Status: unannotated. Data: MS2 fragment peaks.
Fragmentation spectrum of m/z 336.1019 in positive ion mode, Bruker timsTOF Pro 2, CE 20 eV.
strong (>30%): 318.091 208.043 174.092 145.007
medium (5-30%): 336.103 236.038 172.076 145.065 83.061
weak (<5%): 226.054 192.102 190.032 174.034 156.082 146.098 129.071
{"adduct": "[M+H]+", "formula": "C15H17N3O4S", "smiles": "[nH]1ncc(S(=O)(=O)N2CC(C(=O)O)C(c3ccccc3)C2)c1C"}
